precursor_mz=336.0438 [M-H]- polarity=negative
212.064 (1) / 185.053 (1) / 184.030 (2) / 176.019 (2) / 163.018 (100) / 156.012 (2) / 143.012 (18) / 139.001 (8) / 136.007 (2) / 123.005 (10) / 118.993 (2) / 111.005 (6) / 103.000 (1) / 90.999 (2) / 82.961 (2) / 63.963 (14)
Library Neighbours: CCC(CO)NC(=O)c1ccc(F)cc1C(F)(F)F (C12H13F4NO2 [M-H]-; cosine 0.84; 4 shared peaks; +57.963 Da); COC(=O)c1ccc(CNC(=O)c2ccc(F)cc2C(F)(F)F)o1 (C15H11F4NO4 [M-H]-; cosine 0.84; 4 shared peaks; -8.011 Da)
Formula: C12H11F4N3O2S
Groups: sulfonamide, benzene ring, pyrazole, trifluoromethyl, aryl fluoride
Smiles: C(F)(F)(F)c1cc(F)ccc1S(=O)(=O)Nc1cnn(CC)c1
Name: N-(1-ethyl-1H-pyrazol-4-yl)-4-fluoro-2-(trifluoromethyl)benzene-1-sulfonamide
Instrument: Bruker timsTOF Pro 2
Collision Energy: 60 eV
Ccs: 164.3
